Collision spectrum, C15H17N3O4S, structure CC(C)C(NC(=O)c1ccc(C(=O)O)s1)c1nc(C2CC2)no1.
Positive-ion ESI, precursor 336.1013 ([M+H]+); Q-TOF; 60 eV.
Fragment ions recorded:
<pre>
82.9959(28.5%) [C4H3S+]
110.9906(100.0%) [C5H3OS+]
154.9800(81.5%) [C6H3O3S+]
</pre>
